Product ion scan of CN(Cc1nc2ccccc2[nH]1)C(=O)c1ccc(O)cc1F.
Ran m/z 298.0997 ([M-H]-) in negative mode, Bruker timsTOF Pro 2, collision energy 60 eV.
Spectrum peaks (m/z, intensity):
91.018  3 [C6H3O-]; 111.025  24; 117.046  64 [C7H5N2-]
130.053  100 [C8H6N2-]; 142.041  5 [C8H4N3-]; 160.088  16 [C9H10N3-]
179.062  3; 235.049  5
